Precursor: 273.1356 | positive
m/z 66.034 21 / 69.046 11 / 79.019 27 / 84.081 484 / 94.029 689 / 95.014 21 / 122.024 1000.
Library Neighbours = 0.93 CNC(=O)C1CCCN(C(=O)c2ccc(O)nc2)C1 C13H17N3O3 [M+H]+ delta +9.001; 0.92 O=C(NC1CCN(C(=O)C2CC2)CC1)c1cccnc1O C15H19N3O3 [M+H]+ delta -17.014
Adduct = [M+H]+
Neutral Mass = 272.1273
Formula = C14H16N4O2
Diagnostic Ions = 84.081 = tetrahydropyridinium (piperidine type)
Smiles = O=C(c1ccc(O)nc1)N1CCCC(n2ccnc2)C1
Instrument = Bruker timsTOF Pro 2
Collision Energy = 60 eV
